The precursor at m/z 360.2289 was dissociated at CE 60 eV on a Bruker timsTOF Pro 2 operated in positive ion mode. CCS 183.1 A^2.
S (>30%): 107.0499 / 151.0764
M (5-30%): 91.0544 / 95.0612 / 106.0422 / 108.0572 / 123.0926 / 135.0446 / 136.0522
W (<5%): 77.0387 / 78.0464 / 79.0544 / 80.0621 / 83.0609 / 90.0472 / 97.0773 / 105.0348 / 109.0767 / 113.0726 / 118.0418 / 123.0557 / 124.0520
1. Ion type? [M+H]+
2. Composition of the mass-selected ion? C20H30N3O3+
3. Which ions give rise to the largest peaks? 151.0764 C9H11O2+, 135.0446 C8H7O2+, 108.0572 C5H6N3+, 107.0499 C7H7O+, 95.0612 C5H7N2+
4. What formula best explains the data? C20H29N3O3
5. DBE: 8
6. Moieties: methoxy, secondary amine, benzene ring, imidazole
7. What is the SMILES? CCC(Cc1ccc(OC)c(OC)c1)NC1CCOC1c1nccn1C
8. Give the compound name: (2S,3S)-N-[1-(3,4-dimethoxyphenyl)butan-2-yl]-2-(1-methyl-1H-imidazol-2-yl)oxolan-3-amine
